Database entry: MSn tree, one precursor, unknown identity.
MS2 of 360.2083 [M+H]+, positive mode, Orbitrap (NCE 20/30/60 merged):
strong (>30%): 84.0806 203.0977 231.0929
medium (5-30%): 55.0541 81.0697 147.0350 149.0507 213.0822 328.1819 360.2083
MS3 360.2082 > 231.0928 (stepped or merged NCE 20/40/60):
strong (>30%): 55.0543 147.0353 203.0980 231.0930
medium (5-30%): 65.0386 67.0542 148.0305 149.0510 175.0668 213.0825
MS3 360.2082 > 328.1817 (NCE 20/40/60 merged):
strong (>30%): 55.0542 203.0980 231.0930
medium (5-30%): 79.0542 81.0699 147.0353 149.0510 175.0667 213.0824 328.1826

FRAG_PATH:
C20H27FN3O2+ -(C7H15NO)-> C13H12FN2O+
C20H27FN3O2+ -(CH4O)-> C19H23FN3O+
formula	C20H26FN3O2
smiles	COC1CCCC1CNC(=O)C1CCN(c2ccc(C#N)cc2F)CC1
